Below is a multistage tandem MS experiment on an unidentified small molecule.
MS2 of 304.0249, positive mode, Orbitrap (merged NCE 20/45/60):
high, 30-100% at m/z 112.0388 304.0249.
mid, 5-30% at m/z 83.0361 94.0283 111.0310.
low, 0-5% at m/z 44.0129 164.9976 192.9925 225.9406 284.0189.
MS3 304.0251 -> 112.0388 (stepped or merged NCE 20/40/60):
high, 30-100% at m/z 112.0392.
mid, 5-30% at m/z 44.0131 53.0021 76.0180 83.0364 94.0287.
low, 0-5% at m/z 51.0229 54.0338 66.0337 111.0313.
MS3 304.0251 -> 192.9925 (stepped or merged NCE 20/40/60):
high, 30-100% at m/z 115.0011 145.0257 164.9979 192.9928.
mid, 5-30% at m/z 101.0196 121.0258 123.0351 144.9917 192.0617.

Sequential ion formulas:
C12H9F3NO3S+ -(C5H5NO2)-> C7H4F3OS+
{"adduct": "[M+H]+", "formula": "C12H8F3NO3S", "smiles": "O=S(=O)(c1cccc(C(F)(F)F)c1)c1ccc(O)cn1"}
